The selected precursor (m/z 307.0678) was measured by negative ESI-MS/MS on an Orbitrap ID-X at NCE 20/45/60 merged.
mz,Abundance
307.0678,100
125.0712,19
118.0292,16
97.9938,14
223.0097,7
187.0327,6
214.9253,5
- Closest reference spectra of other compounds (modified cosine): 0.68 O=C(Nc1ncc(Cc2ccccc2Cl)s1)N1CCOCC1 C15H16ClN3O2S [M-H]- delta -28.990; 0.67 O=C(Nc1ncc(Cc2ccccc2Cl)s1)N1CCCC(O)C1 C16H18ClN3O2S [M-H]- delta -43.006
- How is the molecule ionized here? [M-H]-
- Neutral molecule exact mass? 308.0750
- Predicted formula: C15H17ClN2OS
- Peak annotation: 223.0097 C10H8ClN2S-, 97.9938 C3H2N2S-
- Resolved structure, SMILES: CCCCC(=O)Nc1ncc(Cc2ccccc2Cl)s1
